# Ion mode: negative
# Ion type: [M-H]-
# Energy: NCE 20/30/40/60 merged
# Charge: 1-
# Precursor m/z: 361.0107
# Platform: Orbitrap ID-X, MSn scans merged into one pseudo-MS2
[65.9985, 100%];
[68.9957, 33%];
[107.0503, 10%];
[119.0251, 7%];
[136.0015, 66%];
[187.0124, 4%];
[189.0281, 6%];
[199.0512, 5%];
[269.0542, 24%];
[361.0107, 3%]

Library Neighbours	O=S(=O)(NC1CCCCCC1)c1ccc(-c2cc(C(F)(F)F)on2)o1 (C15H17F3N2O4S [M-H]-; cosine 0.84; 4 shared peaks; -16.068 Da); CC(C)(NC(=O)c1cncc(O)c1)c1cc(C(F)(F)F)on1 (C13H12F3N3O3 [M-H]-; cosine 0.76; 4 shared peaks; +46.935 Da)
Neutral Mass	362.0184
Formula	C13H9F3N2O5S
Fragments	136.0015 C4HF3NO-; 68.9957 CF3-; 65.9985 C3NO-
Smiles	O=S(=O)(NCc1ccco1)c1ccc(-c2cc(C(F)(F)F)on2)o1
Name	N-[(FURAN-2-YL)METHYL]-5-[5-(TRIFLUOROMETHYL)-1,2-OXAZOL-3-YL]FURAN-2-SULFONAMIDE
